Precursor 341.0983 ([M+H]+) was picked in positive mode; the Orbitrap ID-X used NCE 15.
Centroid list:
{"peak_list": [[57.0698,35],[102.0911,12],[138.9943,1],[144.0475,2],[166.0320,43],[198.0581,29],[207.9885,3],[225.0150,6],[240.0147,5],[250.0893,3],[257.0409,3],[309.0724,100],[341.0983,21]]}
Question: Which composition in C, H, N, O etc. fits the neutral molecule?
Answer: C15H20N2O3S2
Question: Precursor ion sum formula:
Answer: C15H21N2O3S2+
Question: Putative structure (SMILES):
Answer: CC(C)(C)C(=O)NC(=S)Nc1sc2c(c1C(=O)OC)CCC2
Question: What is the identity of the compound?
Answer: methyl 2-{[(2,2-dimethylpropanoyl)carbamothioyl]amino}-5,6-dihydro-4H-cyclopenta[b]thiophene-3-carboxylate
